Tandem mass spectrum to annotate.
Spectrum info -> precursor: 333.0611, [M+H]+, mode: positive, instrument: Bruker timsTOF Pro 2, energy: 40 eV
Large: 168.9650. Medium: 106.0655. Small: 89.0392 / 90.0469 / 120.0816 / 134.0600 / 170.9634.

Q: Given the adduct [M+H]+, what is the neutral mass? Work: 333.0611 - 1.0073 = 332.0538 Da.
Elemental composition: C16H17BrN2O, +4.2 ppm, RDBE 9.
Taking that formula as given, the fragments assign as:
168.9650 C7H6Br+, loss of C9H12N2O
106.0655 C7H8N+, loss of C9H10BrNO
90.0469 C7H6+, loss of C9H12BrN2O
For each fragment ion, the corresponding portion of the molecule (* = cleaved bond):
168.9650 *Cc1ccc(Br)cc1
The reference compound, CN(Cc1ccc(Br)cc1)C(C(N)=O)c1ccccc1, has the formula C16H17BrN2O.
